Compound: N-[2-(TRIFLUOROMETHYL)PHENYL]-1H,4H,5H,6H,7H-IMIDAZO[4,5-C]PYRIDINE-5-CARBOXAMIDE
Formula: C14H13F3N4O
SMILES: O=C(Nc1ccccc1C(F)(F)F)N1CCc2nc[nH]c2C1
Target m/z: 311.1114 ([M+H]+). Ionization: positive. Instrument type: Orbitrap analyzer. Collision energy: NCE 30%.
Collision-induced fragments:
(311.1117,347) (C14H14F3N4O+)
(271.0991,65) (C14H12FN4O+)
(251.0930,170) (C14H11N4O+)
(205.0587,34) (C8H8F3N2O+)
(185.0521,164) (C8H7F2N2O+)
(165.0458,24) (C8H6FN2O+)
(150.0661,662) (C7H8N3O+)
(124.0868,605) (C6H10N3+)
(107.0602,999) (C6H7N2+)
(95.0602,261) (C5H7N2+)
(83.0602,33) (C4H7N2+)
(81.0445,22) (C4H5N2+)
(80.0493,47) (C5H6N+)
